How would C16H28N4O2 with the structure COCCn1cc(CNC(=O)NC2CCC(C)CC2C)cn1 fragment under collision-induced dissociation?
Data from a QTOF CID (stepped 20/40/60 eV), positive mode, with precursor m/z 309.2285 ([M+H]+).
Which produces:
major: m/z 127.0878, 139.0876
moderate: m/z 81.0456, 95.0611, 309.2292
minor: m/z 107.0613, 150.0672, 182.0934
Ion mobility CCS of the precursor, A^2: 186.0
